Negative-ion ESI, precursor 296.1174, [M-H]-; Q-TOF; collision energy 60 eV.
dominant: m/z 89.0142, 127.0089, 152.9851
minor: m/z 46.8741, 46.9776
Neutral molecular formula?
C14H20ClN3O2
What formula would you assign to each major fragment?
152.9851 C6H2ClN2O-; 89.0142 C5HN2-
Output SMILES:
COCC1(C)CCN(C(=O)Nc2cncc(Cl)c2)CC1
